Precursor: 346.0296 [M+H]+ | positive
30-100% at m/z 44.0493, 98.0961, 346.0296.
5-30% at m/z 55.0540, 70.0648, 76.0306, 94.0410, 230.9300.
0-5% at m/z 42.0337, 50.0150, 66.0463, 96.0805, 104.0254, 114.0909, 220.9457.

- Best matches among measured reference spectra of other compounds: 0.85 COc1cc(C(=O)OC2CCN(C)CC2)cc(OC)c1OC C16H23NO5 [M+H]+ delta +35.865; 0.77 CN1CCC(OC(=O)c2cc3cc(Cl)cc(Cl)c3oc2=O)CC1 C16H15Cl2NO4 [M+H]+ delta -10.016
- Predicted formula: C13H16INO2
- Formula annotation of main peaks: 230.9300 C7H4IO+; 114.0909 C6H12NO+; 98.0961 C6H12N+; 94.0410 C6H6O+; 76.0306 C6H4+; 70.0648 C4H8N+; 55.0540 C4H7+; 44.0493 C2H6N+
- Write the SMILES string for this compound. CN1CCC(OC(=O)c2ccccc2I)CC1
- Substance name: 1-methylpiperidin-4-yl 2-iodobenzoate
- Which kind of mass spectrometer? Orbitrap ID-X, MSn scans merged into one pseudo-MS2
- CE: merged NCE 20/40/45/60
